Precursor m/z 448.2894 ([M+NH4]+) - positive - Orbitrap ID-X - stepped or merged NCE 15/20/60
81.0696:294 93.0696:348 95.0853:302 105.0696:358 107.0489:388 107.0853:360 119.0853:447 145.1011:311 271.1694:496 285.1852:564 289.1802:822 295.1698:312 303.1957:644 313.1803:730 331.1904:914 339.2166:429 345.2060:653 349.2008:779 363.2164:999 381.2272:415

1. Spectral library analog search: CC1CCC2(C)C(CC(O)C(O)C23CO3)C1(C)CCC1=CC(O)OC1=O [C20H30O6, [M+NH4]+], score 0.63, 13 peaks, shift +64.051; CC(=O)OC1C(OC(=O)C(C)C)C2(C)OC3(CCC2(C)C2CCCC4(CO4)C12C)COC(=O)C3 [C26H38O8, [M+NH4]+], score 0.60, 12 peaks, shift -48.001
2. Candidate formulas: C26H36ClFN2 (+1.1 ppm), C16H34ClF3N8 (+2.0 ppm), C22H38O8 (-2.5 ppm), C26H38O3S (+3.3 ppm), C16H36F2N6O3S (+4.2 ppm); 36 CHNOPSFCl formulas within 5 ppm
3. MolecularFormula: C22H38O8
4. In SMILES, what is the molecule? COC1OC(OC)C(O)(CCC2(C)C(C)CCC3(C)C2CC(O)C(O)C32CO2)C1O
